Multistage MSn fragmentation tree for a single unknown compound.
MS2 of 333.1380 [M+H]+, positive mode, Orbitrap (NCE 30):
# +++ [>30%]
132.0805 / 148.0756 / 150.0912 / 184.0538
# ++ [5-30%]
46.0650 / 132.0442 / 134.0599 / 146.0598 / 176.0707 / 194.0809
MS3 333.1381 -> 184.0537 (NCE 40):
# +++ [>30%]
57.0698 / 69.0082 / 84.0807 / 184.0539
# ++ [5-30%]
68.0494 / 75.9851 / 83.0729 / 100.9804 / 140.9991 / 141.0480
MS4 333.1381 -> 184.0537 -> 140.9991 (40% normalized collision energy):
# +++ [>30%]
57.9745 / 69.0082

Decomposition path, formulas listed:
C16H21N4O2S+ -(C9H11NO)-> C7H10N3OS+ -(C3H7)-> C4H3N3OS+
formula: C16H20N4O2S
smiles: CCCCc1nnc(NC(=O)N2CC(CO)c3ccccc32)s1
